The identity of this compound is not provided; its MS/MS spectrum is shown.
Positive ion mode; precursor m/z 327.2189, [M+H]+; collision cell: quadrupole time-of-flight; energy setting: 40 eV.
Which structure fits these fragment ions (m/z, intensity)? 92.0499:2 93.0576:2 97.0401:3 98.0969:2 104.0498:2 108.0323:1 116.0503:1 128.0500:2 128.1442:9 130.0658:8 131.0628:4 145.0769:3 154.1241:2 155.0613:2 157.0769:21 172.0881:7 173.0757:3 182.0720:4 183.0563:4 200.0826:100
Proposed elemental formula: C19H26N4O
Can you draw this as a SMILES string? Cc1nn(-c2ccccc2)cc1NC(=O)N1CCCC(CC)CC1
